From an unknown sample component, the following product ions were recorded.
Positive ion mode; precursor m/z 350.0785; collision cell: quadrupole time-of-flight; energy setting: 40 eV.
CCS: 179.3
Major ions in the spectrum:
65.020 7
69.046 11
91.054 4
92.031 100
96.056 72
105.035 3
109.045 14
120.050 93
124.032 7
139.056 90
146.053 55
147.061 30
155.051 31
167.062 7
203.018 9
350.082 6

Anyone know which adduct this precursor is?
[M+H]+
Neutral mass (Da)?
349.0708
Deduce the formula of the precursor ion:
C13H15F3N3O3S+
Dominant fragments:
203.018 C8H8FO3S+; 146.053 C5H6F2N3+; 109.045 C7H6F+; 96.056 C4H6N3+; 91.054 C7H7+; 69.046 C3H5N2+; 65.020 C2H3F2+
Note: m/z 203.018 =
C8H8FO3S+
Neutral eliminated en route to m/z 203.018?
C5H7F2N3
Which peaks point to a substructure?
109.045 = fluorobenzyl
MolecularFormula:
C13H14F3N3O3S
Ring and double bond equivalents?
7
What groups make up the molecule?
methoxy; aniline nitrogen; sulfonamide; benzene ring; pyrazole; aryl fluoride
Predicted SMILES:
COc1ccc(S(=O)(=O)Nc2cnn(CC(F)F)c2)c(C)c1F
